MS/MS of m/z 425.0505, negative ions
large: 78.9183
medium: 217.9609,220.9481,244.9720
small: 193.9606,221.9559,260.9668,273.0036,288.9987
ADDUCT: [M-H]-
FORMULA: C21H19BrN2O3
PRECURSOR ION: C21H18BrN2O3-
FRAGMENTS: 244.9720 C11H6BrN2-, 217.9609 C10H5BrN-, 78.9183 Br-
DIAGNOSTIC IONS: 78.9183 = bromide
SMILES: O=C(c1c[nH]c2ccc(Br)cc12)C1CCCN1C(=O)OCc1ccccc1
INSTRUMENT: Orbitrap ID-X
COLLISION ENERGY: NCE 60
